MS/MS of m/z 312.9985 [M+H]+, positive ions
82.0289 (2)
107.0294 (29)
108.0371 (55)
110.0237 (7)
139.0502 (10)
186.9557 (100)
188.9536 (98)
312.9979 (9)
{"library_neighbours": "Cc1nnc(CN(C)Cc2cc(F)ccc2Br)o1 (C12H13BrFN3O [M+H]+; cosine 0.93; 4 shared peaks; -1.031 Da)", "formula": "C12H10BrFN2O2", "fragments": "186.9557 C7H5BrF+; 139.0502 C6H7N2O2+; 110.0237 C5H4NO2+; 108.0371 C7H5F+; 107.0294 C7H4F+", "smiles": "Cc1cc(C(=O)NCc2cc(Br)ccc2F)on1", "instrument": "Bruker timsTOF Pro 2", "collision_energy": "stepped 20/40/60 eV", "ccs": "162.2"}
